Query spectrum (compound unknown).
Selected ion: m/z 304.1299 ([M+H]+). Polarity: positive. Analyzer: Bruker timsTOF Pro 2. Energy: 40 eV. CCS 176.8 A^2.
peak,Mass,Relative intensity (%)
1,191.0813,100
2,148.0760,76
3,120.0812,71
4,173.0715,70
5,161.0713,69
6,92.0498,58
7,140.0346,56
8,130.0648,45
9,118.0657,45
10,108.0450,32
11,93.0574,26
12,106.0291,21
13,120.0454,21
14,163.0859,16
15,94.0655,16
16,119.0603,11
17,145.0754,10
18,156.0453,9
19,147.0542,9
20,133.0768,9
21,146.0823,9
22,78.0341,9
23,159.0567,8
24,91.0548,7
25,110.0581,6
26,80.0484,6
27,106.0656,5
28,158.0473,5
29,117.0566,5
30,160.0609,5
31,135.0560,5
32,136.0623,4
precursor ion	C15H18N3O4+
fragments	191.0813 C10H11N2O2+; 173.0715 C10H9N2O+; 161.0713 C9H9N2O+; 148.0760 C9H10NO+; 120.0812 C8H10N+
formula	C15H17N3O4
smiles	COCc1cc(C(=O)NC2CCOC2c2cccnc2)no1
